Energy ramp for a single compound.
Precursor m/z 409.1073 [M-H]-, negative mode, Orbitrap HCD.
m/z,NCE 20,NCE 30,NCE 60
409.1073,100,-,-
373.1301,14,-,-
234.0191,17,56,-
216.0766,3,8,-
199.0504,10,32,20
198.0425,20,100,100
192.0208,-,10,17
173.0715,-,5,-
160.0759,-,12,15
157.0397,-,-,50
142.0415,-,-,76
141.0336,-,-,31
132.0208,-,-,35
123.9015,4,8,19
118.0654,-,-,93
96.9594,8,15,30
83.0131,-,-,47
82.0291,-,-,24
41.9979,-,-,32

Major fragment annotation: 373.1301 C21H17N4O3-; 199.0504 C11H7N2O2-; 160.0759 C10H10NO-; 157.0397 C9H5N2O-; 141.0336 C10H5O-; 118.0654 C8H8N-; 82.0291 C4H4NO-; 41.9979 CNO-. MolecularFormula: C21H19ClN4O3. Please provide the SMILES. CC(=O)Nc1cccc(C(C)=NNC(=O)c2c(-c3ccccc3Cl)noc2C)c1.
